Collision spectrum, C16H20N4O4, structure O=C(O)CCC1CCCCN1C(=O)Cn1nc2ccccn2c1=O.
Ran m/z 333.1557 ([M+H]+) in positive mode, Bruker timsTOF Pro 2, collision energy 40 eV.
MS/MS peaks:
148.0512: 100 [C7H6N3O+]
78.0343: 19 [C5H4N+]
140.1076: 18 [C8H14NO+]
105.0456: 3
121.0400: 3
120.0323: 2
138.0921: 2 [C8H12NO+]
Collision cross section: 173.6
